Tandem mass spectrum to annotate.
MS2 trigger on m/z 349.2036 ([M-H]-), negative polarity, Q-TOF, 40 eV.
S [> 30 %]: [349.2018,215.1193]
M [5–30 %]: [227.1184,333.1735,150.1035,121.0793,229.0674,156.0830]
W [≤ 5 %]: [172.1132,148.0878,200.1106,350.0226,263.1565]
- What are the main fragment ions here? 333.1735 C20H21N4O-, 227.1184 C14H15N2O-, 215.1193 C13H15N2O-
- What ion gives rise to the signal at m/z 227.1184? C14H15N2O-
- Determine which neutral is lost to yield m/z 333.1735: CH4
- Best-fit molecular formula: C21H26N4O
- What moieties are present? amide, benzene ring, indole, piperidine, pyrazole
- What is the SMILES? CC(C)(C)c1ccc2cc(C(=O)N3CCC(c4ccn[nH]4)CC3)[nH]c2c1
